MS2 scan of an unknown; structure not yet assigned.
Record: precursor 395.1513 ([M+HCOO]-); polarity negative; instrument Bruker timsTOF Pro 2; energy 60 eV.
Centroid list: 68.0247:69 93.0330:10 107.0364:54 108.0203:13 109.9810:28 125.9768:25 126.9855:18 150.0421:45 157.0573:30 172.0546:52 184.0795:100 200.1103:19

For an [M+HCOO]- ion, the uncharged species has mass 395.1513 - 44.9982 = 350.1531 Da.
Accurate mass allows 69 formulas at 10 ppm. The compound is C15H22N6O2S (+1.7 ppm, 8 rings plus double bonds).
Interpreting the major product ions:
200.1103 C10H18NOS-, loss of C6H5N5O3
184.0795 C9H14NOS-, loss of C7H9N5O3
172.0546 C6H10N3OS-, loss of C10H13N3O3
150.0421 C5H4N5O-, loss of C11H19NO3S
68.0247 C2H2N3-, loss of C14H21N3O4S
Candidate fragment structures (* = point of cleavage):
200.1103 *SC(C(=O)NC1CCCC1)C(C)C
150.0421 *c1nnc(Cn2cncn2)o1
68.0247 *n1cncn1
Identified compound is N-cyclopentyl-3-methyl-2-({5-[(1H-1,2,4-triazol-1-yl)methyl]-1,3,4-oxadiazol-2-yl}sulfanyl)butanamide; C15H22N6O2S; c1ncnn1Cc1nnc(SC(C(=O)NC2CCCC2)C(C)C)o1
